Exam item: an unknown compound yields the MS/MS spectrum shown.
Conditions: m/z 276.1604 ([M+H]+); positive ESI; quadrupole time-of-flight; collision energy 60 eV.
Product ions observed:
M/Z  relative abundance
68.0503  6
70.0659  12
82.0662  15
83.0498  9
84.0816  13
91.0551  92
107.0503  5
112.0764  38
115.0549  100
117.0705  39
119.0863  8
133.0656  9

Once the [M+H]+ adduct is accounted for, M = 276.1604 - 1.0073 = 275.1531 Da.
10 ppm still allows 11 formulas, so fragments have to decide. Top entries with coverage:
C9H21N7OS +1.1 ppm, 57%
C16H21NO3 +3.6 ppm, 100%
C14H18FN5 -5.5 ppm, 82%
C10H22N5O2P +7.3 ppm, 57%
The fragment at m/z 112.0764 argues against C14H18FN5, since only C16H21NO3 gives a fit, namely C6H10NO+.
C16H21NO3 is favoured by the fragmentation data (+3.6 ppm; RDBE 7).
Explaining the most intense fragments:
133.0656 C9H9O+, loss of C7H13NO2
117.0705 C9H9+, loss of C7H13NO3
115.0549 C9H7+, loss of C7H15NO3
112.0764 C6H10NO+, loss of C10H12O2
91.0551 C7H7+, loss of C9H15NO3; benzyl/tropylium
84.0816 C5H10N+, loss of C11H12O3
83.0498 C5H7O+, loss of C11H15NO2
82.0662 C5H8N+, loss of C11H14O3
70.0659 C4H8N+, loss of C12H14O3; pyrrolinium (proline/pyrrolidine immonium)
Fragment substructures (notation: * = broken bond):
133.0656 *Oc1ccc2c(c1)CCC2
117.0705 *c1ccc2c(c1)CCC2
115.0549 *c1ccc2c(c1)CCC2
84.0816 *CC1CCCN1*
Best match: C(=O)(COc1ccc2c(c1)CCC2)N1CCCC1CO [C16H21NO3]
Caveat: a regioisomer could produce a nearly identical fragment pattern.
